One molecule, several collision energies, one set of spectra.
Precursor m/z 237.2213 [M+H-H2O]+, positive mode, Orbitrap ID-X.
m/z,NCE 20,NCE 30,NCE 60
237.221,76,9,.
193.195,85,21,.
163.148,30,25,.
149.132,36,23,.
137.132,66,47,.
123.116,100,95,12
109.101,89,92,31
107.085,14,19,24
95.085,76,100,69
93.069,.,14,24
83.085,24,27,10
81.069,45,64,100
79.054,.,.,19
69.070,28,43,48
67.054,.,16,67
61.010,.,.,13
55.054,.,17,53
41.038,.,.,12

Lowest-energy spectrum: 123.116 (C9H15+) on top. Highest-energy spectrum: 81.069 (C6H9+) on top.
formula: C16H30O2
class: Organic oxygen compounds / Organooxygen compounds
smiles: CC1(C)CCCC2(C)C1CCC(C)(O)C2CCO
name: Ambroxdiol
